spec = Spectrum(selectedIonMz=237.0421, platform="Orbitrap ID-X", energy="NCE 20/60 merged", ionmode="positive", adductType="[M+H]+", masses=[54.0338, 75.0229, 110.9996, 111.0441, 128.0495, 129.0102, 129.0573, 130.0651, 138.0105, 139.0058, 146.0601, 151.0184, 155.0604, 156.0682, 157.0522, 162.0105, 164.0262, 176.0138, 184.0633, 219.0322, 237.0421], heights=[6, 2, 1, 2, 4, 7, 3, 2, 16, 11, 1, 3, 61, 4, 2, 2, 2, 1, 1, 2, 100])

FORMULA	C11H9ClN2O2
FRAGMENTS	156.0682 C10H8N2+, 155.0604 C10H7N2+
GROUPS	carboxylic acid, benzene ring, pyrazole, aryl chloride
SMILES	Cc1cn(-c2ccccc2Cl)nc1C(=O)O
